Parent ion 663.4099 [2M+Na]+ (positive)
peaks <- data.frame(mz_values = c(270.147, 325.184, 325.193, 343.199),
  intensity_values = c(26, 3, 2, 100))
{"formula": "C18H28N2O3", "groups": "amide; alcohol; tertiary amine; benzene ring; piperidine", "smiles": "CCc1cccc(OCCN2CCCC(O)(CC(=O)NC)C2)c1", "name": "2-{1-[2-(3-ethylphenoxy)ethyl]-3-hydroxypiperidin-3-yl}-N-methylacetamide", "instrument": "Bruker timsTOF Pro 2", "collision_energy": "60 eV", "ccs": "249.7"}
